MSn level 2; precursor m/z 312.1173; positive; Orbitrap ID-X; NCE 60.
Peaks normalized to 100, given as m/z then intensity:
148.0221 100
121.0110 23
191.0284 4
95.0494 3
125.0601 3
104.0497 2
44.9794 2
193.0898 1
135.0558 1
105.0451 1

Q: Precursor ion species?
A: [M+H]+
Q: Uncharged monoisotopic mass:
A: 311.1092
Q: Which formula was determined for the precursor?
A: C17H18N3OS+
Q: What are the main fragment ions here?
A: 191.0284 C9H7N2OS+; 148.0221 C8H6NS+
Q: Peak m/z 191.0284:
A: C9H7N2OS+
Q: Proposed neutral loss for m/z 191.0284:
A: C8H11N
Q: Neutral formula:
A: C17H17N3OS
Q: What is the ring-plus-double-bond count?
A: 11
Q: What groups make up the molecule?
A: methoxy; benzene ring
Q: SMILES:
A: COc1cccc(C2=NN(C(N)=S)C(c3ccccc3)C2)c1
